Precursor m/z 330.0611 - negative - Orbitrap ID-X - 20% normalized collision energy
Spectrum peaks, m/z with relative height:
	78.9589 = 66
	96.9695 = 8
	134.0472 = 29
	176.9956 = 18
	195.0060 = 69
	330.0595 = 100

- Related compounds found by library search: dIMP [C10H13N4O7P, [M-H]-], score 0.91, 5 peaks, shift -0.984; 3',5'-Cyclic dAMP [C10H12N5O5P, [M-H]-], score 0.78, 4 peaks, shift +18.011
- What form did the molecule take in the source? [M-H]-
- Possible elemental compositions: C10H14N5O6P (+0.6 ppm), C9H16ClF2N5O2S (+0.7 ppm), C11H22ClNO4S2 (+1.5 ppm), C9H15F6NO3S (+2.1 ppm), C12H15ClFN5OS (+4.2 ppm); 38 CHNOPSFCl formulas within 5 ppm
- Suggest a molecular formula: C10H14N5O6P
- Fragment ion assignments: 195.0060 C5H8O6P-, 176.9956 C5H6O5P-, 134.0472 C5H4N5-, 96.9695 H2O4P-, 78.9589 O3P-
- Chemical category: Purine deoxyribonucleotides
- Predicted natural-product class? Carbohydrates / Nucleosides
- Structural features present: alcohol; phosphate; imidazole; pyrimidine
- Top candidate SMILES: Nc1ncnc2c1ncn2C1CC(O)C(COP(=O)(O)O)O1
- Reported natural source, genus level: Homo
